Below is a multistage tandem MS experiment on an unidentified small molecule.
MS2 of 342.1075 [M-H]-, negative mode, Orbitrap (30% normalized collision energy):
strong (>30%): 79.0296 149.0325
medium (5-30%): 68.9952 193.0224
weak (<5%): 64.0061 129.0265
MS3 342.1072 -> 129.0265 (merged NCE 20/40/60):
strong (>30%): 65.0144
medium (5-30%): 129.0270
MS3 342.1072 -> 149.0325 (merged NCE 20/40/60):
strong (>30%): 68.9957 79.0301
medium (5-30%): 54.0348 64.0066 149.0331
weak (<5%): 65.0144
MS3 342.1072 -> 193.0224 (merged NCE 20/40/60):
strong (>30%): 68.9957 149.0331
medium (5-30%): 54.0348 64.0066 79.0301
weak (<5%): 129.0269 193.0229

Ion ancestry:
C15H15F3N3O3- -(C10H12FNO3)-> C5H3F2N2-
C15H15F3N3O3- -(C10H11NO3)-> C5H4F3N2-
1. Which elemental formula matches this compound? C15H16F3N3O3
2. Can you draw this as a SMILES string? COc1ccc(CNC(=O)c2cc(C(F)(F)F)nn2C)c(OC)c1
